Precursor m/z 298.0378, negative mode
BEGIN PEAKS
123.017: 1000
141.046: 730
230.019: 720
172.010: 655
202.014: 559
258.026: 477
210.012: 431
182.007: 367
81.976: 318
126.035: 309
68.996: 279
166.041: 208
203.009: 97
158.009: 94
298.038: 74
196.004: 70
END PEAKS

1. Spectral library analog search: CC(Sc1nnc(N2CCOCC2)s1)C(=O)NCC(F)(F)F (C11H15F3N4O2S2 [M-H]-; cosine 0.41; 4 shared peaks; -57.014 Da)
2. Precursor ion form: [M-H]-
3. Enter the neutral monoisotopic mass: 299.0453
4. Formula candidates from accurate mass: C11H8F3N5S (-0.6 ppm), C8H7ClFN9O (+1.6 ppm), C12H13NO6S (-4.3 ppm), C8H10ClN9S (-5.9 ppm); 52 CHNOPSFCl formulas within 10 ppm
5. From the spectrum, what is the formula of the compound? C11H8F3N5S
6. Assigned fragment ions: 258.026 C11H5FN5S-; 68.996 CF3-
7. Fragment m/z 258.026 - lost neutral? F2H2
8. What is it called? 4-({[1-(2,2,2-trifluoroethyl)-1H-1,2,3,4-tetrazol-5-yl]sulfanyl}methyl)benzonitrile
9. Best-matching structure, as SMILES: n1nnc(SCc2ccc(C#N)cc2)n1CC(F)(F)F
10. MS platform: Bruker timsTOF Pro 2
11. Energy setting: 20/40/60 eV combined
12. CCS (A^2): 154.8
